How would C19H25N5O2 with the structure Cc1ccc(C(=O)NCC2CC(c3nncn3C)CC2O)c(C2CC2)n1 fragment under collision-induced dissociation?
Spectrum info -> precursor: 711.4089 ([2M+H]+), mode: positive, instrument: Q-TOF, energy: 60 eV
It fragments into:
DOMINANT (over 30%): [160.077 [C10H10NO+], 338.199 [C19H24N5O+], 356.209 [C19H26N5O2+]]
INTERMEDIATE (5 to 30%): [132.082 [C9H10N+], 162.104 [C9H12N3+], 179.130 [C9H15N4+], 180.114 [C9H14N3O+]]
Collision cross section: 261.0
